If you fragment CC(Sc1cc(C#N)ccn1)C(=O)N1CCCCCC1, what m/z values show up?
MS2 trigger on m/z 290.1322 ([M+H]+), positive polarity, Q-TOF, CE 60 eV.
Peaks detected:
intense, 30-100%: 103.029 [C6H3N2+],105.045 [C6H5N2+],129.045,137.017 [C6H5N2S+],163.033 [C8H7N2S+]. moderate, 5-30%: 76.019 [C5H2N+],98.097 [C6H12N+],119.061.
CCS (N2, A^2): 169.3
